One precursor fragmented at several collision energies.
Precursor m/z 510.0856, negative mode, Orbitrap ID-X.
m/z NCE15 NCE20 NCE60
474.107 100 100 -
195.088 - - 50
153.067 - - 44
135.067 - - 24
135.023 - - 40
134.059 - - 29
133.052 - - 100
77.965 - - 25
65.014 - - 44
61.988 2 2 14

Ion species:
[M+Cl]-
What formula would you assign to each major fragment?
474.107 C18H22F2N5O4S2-, 135.023 C3H7N2O2S-, 77.965 NO2S-
Molecular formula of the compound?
C18H23F2N5O4S2
Which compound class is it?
Organosulfur compounds > Thioethers > Aryl thioethers
Annotation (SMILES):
CC(Nc1cc(NS(=O)(=O)N2CCC2)nc(SCc2cccc(F)c2F)n1)C(O)CO
